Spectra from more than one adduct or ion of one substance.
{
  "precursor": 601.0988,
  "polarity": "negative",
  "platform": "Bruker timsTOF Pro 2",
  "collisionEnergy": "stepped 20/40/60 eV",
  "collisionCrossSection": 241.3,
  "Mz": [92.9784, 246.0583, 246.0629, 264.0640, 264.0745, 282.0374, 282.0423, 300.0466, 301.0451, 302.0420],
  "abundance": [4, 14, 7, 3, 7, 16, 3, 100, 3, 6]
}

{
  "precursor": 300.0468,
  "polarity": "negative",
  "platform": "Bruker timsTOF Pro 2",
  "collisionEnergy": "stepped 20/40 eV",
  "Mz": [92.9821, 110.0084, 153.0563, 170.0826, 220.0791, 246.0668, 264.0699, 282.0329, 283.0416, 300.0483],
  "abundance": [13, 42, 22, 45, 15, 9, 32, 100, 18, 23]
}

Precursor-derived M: 301.0530 from 601.0988 as [2M-H]-; 301.0541 from 300.0468 as [M-H]-.
Question: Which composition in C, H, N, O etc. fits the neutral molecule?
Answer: C13H16ClNO3S
Question: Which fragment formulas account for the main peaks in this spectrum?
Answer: from the [2M-H]- precursor, 300.0466 C13H15ClNO3S-; 246.0583 C13H12NO2S-
Question: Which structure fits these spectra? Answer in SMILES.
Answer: O=C(O)C1CCC(C(=O)NCc2ccc(Cl)s2)CC1
